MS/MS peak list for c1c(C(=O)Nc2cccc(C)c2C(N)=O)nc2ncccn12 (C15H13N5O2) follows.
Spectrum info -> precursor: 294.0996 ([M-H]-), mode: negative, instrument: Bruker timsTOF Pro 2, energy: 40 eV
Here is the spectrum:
large, over 30%: 118.0406; 276.0898
medium, 5 to 30%: 91.0302; 92.0251; 143.0354; 157.0402; 175.0515; 249.0782
small, up to 5%: 198.0661
Collision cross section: 171.6
